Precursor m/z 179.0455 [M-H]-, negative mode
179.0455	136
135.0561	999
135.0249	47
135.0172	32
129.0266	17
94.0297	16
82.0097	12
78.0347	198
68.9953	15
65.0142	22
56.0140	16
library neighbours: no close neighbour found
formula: C8H8N2O3
precursor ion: C8H7N2O3-
fragments: 135.0561 C7H7N2O-; 78.0347 C5H4N-
smiles: CNC(=O)c1cccc(C(=O)O)n1
instrument: Orbitrap ID-X, MSn scans merged into one pseudo-MS2
collision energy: stepped or merged NCE 15/20/40/60
